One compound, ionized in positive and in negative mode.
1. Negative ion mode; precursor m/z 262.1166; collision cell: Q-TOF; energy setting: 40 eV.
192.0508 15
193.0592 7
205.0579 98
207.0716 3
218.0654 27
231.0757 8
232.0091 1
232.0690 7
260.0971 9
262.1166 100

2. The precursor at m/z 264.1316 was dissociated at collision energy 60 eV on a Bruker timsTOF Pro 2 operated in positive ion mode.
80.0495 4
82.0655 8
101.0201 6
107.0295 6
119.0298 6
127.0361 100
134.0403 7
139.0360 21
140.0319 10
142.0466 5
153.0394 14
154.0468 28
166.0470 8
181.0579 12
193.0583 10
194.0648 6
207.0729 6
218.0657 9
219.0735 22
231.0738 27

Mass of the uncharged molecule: 263.1239 from 262.1166 as [M-H]-; 263.1243 from 264.1316 as [M+H]+.
formula: C14H15F2N3
fragments: from the [M+H]+ precursor, 231.0738 C13H9F2N2+; 219.0735 C12H9F2N2+; 218.0657 C12H8F2N2+; 193.0583 C10H7F2N2+; 181.0579 C9H7F2N2+
name: 4-[5-(3,4-difluorophenyl)-1H-imidazol-2-yl]piperidine
smiles: Fc1ccc(-c2cnc(C3CCNCC3)[nH]2)cc1F
